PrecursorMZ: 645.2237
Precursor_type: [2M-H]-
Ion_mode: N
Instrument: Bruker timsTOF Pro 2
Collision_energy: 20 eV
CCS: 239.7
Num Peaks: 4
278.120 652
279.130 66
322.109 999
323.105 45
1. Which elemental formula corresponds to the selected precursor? C38H33N2O8-
2. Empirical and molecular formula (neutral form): C19H17NO4
3. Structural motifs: carboxylic acid, amide, benzene ring
4. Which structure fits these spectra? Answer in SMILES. c12ccccc1C(C(=O)O)CN2C(=O)c1ccc2c(c1)CCOC2
5. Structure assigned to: 1-(3,4-dihydro-1H-2-benzopyran-6-carbonyl)-2,3-dihydro-1H-indole-3-carboxylic acid
